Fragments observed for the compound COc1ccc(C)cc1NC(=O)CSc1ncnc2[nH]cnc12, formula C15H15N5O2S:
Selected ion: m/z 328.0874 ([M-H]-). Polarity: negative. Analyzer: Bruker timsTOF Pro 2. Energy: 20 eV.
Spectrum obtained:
strong (>30%): 191.0028 [C7H3N4OS-] 254.1045 328.0868 [C15H14N5O2S-]
medium (5-30%): 165.0238 [C6H5N4S-]
weak (<5%): 151.0079 [C5H3N4S-] 239.0814
